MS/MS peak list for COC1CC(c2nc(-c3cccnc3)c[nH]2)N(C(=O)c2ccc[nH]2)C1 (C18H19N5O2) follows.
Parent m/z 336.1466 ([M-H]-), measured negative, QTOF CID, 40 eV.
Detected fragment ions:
strong (>30%): 184.0884 211.0992 243.1252
medium (5-30%): 109.0398 194.0722 209.0834
weak (<5%): 144.0565 158.0716 169.0516 182.0721 183.0793 192.0565 213.1145
Ion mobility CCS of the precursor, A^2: 182.7
